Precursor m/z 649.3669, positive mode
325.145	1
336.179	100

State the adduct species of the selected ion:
[2M+Na]+
MolecularFormula:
C16H27NO5
Instrument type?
Bruker timsTOF Pro 2
Which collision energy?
stepped 20/40/60 eV
Collision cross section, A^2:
247.1
